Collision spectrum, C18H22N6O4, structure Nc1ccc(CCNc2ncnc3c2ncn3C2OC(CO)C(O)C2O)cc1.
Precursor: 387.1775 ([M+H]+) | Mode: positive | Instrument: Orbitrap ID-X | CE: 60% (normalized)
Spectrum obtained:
Dominant (>30%) at m/z 120.0805.
Intermediate (5-30%) at m/z 136.0615.
Minor (<5%) at m/z 103.0539.
